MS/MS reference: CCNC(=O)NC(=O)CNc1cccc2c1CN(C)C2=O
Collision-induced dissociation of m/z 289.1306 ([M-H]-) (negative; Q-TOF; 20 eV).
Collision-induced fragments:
Ion m/z,I(rel) [%]
218.0928,100
175.0881,7
200.0819,7
